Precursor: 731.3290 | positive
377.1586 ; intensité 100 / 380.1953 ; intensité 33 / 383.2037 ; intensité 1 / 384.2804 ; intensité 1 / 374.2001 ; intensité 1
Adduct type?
[2M+Na]+
Elemental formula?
C19H22N4O3
Fragment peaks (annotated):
377.1586 C19H22N4NaO3+
MS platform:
Bruker timsTOF Pro 2
Which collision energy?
stepped 20/40/60 eV
CCS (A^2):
264.2
